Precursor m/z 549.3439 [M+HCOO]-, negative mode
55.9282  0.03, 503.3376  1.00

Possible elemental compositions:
C28H48ClF3N2 (-0.2 ppm), C30H48O6 (+1.2 ppm), C24H44N10S (-2.8 ppm), C25H50Cl2N6 (-3.4 ppm), C19H47F2N8O3P (-3.9 ppm); 36 CHNOPSFCl formulas within 5 ppm
Give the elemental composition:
C30H48O6
Elemental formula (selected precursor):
C31H49O8-
Product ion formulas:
503.3376 C30H47O6-
Losses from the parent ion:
CH2O2 (formic acid from the adduct) to 503.3376
Ontology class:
Prenol lipids / Triterpenoids
SMILES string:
CC1(C)CCC2(C(=O)O)CCC3(C)C(=CCC4C5(C)CC(O)C(O)C(C)(CO)C5C(O)CC43C)C2C1
Which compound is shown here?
Terminolic acid
Reported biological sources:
Centella asiatica, Siphoneugena densiflora, Terminalia macroptera, Terminalia impediens and others
Instrument:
Orbitrap ID-X
CE:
NCE 15
